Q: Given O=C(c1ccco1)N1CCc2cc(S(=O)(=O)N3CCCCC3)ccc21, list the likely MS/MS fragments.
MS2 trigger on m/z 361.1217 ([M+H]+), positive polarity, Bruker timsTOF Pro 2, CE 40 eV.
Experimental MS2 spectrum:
{"moz": [212.0714, 95.0129, 228.0659, 211.0638, 84.0807], "y": [100, 61, 5, 5, 4], "ion": ["C13H10NO2+", "C5H3O2+", "", "C13H9NO2+", "C5H10N+"]}
